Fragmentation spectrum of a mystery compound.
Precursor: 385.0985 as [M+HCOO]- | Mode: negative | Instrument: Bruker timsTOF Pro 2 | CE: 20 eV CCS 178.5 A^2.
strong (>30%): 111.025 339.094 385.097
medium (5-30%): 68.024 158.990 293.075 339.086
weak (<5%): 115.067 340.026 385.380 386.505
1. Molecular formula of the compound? C14H17FN4O3S
2. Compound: 1-(3-fluorobenzenesulfonyl)-3-[(1H-1,2,3-triazol-1-yl)methyl]piperidin-3-ol
3. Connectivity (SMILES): O=S(=O)(c1cccc(F)c1)N1CCCC(O)(Cn2ccnn2)C1
